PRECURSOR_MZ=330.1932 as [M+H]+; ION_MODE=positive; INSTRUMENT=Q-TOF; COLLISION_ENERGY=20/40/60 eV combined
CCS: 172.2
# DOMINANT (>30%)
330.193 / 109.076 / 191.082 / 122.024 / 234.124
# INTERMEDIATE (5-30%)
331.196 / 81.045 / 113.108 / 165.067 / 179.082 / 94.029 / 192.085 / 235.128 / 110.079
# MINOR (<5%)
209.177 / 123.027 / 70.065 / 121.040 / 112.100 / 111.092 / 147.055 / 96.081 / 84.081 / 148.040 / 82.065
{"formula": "C17H23N5O2", "smiles": "CCn1ccnc1CN1CCCN(C(=O)c2cccnc2O)CC1", "name": "3-{4-[(1-ethyl-1H-imidazol-2-yl)methyl]-1,4-diazepane-1-carbonyl}pyridin-2-ol"}
